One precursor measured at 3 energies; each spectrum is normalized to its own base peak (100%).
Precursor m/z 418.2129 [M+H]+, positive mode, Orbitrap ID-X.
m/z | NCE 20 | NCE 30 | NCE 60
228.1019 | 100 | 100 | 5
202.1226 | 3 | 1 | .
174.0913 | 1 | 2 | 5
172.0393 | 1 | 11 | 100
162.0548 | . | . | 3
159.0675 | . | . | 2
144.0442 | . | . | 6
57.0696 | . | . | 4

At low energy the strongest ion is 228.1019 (C14H14NO2+), but at high energy 172.0393 (C10H6NO2+) outgrows it.
fragments: 228.1019 C14H14NO2+; 172.0393 C10H6NO2+
formula: C25H27N3O3
smiles: COc1ccc2[nH]cc(CCNC(=O)c3cn(CC(C)C)c(=O)c4ccccc34)c2c1
